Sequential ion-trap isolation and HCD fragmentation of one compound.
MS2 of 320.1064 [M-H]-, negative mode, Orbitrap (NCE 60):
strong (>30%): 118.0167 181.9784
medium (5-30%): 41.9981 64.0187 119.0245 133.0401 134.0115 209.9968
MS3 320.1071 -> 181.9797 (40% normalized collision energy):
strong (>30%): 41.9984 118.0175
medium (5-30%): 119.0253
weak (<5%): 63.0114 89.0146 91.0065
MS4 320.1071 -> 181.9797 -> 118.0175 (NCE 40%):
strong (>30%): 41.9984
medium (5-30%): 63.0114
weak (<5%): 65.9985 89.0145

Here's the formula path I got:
C15H18N3O3S- -(C9H16N)-> C6H2N2O3S- -(O2S)-> C6H2N2O-
- Anyone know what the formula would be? C15H19N3O3S
- Assigned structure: Cc1noc2ncc(S(=O)(=O)NCCC3=CCCCC3)cc12
